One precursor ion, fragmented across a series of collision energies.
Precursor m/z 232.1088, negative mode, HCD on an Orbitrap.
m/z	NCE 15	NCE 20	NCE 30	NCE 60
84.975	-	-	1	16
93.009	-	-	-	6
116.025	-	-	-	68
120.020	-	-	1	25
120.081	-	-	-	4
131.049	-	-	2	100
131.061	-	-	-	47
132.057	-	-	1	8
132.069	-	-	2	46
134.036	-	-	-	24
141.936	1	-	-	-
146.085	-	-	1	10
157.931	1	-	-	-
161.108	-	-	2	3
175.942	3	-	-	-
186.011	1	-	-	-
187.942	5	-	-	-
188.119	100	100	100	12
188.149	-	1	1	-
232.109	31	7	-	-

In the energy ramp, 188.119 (C11H14N3-) starts as the base peak and 131.049 (C7H5N3-) ends as it.
Precursor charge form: [M-H]-. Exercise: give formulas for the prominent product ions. 188.119 C11H14N3-, 134.036 C6H4N3O-, 131.049 C7H5N3-, 116.025 C6H2N3-. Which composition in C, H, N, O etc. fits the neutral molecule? C12H15N3O2. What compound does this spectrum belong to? 1-(butan-2-yl)-6-methyl-1H-pyrazolo[3,4-b]pyridine-4-carboxylic acid. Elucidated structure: CCC(C)n1ncc2c(C(=O)O)cc(C)nc21.
